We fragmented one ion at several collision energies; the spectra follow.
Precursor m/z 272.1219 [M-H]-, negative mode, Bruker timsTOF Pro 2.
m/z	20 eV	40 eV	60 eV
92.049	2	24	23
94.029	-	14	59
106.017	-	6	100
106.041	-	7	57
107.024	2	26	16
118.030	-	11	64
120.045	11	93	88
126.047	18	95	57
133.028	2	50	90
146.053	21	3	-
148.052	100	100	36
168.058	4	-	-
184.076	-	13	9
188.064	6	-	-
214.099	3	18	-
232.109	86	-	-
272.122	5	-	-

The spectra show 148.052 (C7H6N3O-) as the strongest signal at low energy, with 106.017 (C5H2N2O-) taking its place at high energy.
Fragments	232.109 C12H14N3O2-, 214.099 C12H12N3O-, 148.052 C7H6N3O-, 146.053 C5H6F2N3-, 126.047 C5H5FN3-, 107.024 C5H3N2O-, 106.041 C5H4N3-, 106.017 C5H2N2O-
Formula	C12H17F2N3O2
Smiles	Cc1[nH]nc(C(F)F)c1NC(=O)CC1(O)CCCC1
Name	N-[3-(difluoromethyl)-5-methyl-1H-pyrazol-4-yl]-2-(1-hydroxycyclopentyl)acetamide
